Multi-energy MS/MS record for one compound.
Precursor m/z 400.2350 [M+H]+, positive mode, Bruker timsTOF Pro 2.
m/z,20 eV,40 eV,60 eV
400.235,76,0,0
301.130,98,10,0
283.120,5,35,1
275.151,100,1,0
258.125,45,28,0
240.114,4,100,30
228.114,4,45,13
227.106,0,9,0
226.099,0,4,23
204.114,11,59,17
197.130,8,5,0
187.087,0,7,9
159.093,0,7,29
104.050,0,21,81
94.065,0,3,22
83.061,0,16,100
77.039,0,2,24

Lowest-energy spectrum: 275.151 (C14H19N4O2+) on top. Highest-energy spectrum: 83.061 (C4H7N2+) on top.
Fragments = 301.130 C15H17N4O3+; 283.120 C15H15N4O2+; 275.151 C14H19N4O2+; 258.125 C14H16N3O2+; 240.114 C14H14N3O+; 228.114 C13H14N3O+; 226.099 C13H12N3O+; 204.114 C11H14N3O+
Formula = C21H29N5O3
Smiles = Cc1c(NC(=O)CCNC(=O)NC2CCCCC2)c(=O)n(-c2ccccc2)n1C
